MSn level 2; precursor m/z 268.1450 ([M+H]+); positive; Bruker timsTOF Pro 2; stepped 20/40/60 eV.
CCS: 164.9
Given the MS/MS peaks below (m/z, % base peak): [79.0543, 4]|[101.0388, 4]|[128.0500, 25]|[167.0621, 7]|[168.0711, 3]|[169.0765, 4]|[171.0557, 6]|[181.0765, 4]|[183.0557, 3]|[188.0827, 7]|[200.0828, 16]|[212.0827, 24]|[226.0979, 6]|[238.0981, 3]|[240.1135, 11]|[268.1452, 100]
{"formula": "C16H17N3O", "rdbe": "10", "smiles": "NC(=O)c1cc(N2CC3CCC3C2)nc2ccccc12"}
